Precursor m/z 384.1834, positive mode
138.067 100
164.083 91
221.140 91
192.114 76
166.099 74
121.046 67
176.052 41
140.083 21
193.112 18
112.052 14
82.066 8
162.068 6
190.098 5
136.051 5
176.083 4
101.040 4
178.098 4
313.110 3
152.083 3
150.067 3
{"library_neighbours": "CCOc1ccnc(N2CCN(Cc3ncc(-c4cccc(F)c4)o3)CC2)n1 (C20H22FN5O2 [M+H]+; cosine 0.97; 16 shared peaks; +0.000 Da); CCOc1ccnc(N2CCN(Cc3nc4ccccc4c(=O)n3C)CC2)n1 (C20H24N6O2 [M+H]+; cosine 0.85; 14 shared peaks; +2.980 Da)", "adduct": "[M+H]+", "neutral_mass": "383.1758", "formula": "C20H22FN5O2", "name": "4-ethoxy-2-(4-{[5-(2-fluorophenyl)-1,3-oxazol-2-yl]methyl}piperazin-1-yl)pyrimidine", "smiles": "CCOc1ccnc(N2CCN(Cc3ncc(-c4ccccc4F)o3)CC2)n1", "instrument": "Bruker timsTOF Pro 2", "collision_energy": "40 eV", "ccs": "196.0"}
